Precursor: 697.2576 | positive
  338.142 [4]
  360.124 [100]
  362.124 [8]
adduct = [2M+Na]+
formula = C17H23NO4S
instrument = Bruker timsTOF Pro 2
collision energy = 20 eV
ccs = 266.9
